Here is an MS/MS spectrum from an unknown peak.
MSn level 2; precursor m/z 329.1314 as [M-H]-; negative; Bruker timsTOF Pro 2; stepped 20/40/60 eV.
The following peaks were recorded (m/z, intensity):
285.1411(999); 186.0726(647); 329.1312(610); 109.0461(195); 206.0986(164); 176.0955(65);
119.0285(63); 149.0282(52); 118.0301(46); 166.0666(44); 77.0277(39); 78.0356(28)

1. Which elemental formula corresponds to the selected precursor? C18H18FN2O3-
2. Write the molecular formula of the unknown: C18H19FN2O3
3. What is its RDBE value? 10
4. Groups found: carboxylic acid; amide; benzene ring; pyridine; aryl fluoride
5. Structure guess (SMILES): CC(C)CN(Cc1ccccc1F)C(=O)c1cc(C(=O)O)ccn1
